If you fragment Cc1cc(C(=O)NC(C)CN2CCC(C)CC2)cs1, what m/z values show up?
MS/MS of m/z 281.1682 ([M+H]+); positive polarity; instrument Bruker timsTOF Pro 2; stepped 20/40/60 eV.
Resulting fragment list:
97.0112 118 C5H5S+
125.0066 828 C6H5OS+
140.1443 49 C9H18N+
182.0642 999 C9H12NOS+
281.1684 611 C15H25N2OS+
CCS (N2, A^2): 169.6
